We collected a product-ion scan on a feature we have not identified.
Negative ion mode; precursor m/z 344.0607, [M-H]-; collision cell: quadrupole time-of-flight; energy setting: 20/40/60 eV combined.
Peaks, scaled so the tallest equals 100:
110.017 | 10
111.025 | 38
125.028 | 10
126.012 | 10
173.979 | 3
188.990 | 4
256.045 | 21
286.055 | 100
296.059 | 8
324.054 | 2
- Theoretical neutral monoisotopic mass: 345.0682
- Elemental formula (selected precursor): C14H15FNO6S-
- What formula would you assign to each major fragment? 296.059 C13H14NO5S-, 286.055 C12H13FNO4S-, 256.045 C11H11FNO3S-, 188.990 C6H4FNO3S-, 173.979 C6H3FO3S-
- Any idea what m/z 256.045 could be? C11H11FNO3S-
- Which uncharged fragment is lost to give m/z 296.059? CHFO
- Proposed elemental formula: C14H16FNO6S
- What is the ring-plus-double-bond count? 7
- What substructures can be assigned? carboxylic acid; sulfonamide; benzene ring; aryl fluoride
- Structure, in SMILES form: O=C(O)COc1ccc(S(=O)(=O)NCC2=CCCOC2)cc1F
- Chemical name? 2-(4-{[(5,6-dihydro-2H-pyran-3-yl)methyl]sulfamoyl}-2-fluorophenoxy)acetic acid
